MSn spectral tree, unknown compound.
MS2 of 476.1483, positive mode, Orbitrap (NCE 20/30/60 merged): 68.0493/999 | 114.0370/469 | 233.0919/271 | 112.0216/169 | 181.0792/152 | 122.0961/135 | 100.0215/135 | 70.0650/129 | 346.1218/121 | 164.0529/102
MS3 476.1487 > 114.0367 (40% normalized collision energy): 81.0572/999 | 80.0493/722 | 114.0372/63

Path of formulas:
C22H26N3O7S+ -(C17H18N2O7)-> C5H8NS+
Q: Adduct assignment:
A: [M+H]+
Q: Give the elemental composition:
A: C22H25N3O7S
Q: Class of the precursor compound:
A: Beta lactams
Q: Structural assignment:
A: CC(O)C1C(=O)N2C(C(=O)O)=C(SC3CNC(C(=O)Nc4cccc(C(=O)O)c4)C3)C(C)C12
Q: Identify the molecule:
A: Ertapenem
